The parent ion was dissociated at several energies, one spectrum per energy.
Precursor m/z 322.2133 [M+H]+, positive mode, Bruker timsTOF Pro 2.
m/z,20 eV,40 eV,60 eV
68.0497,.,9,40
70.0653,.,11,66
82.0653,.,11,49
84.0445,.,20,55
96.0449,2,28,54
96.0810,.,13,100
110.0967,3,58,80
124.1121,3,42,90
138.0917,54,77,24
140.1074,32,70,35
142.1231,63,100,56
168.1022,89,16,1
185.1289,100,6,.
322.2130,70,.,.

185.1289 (C9H17N2O2+) is most intense at low collision energy but is overtaken by 96.0810 (C6H10N+) at high collision energy.
{"fragments": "185.1289 C9H17N2O2+; 168.1022 C9H14NO2+; 142.1231 C8H16NO+; 140.1074 C8H14NO+; 138.0917 C8H12NO+; 124.1121 C8H14N+; 110.0967 C7H12N+; 96.0810 C6H10N+", "formula": "C17H27N3O3", "smiles": "CC1CC1N1CC(NC(=O)N2CCCC2C2CCCO2)CC1=O"}
